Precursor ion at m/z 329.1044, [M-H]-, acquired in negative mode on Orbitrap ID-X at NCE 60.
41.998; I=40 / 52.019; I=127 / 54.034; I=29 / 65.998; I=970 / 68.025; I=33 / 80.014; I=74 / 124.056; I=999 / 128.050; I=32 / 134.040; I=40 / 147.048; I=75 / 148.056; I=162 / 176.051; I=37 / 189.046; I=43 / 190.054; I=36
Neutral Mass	330.1128
Formula	C16H15FN4O3
Precursor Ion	C16H14FN4O3-
Groups	amide; alcohol; benzene ring; furan; aryl fluoride
Smiles	Cc1c(F)cccc1NC(=O)c1cn(CC(O)c2ccco2)nn1
